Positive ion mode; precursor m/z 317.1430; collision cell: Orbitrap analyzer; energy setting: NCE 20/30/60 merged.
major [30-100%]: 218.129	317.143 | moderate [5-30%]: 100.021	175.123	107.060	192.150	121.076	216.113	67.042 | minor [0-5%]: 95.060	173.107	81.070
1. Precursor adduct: [M+H]+
2. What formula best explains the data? C16H20N4OS
3. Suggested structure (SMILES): c1ccc(NC(=O)NCC2CCN(c3ccccn3)CC2)s1
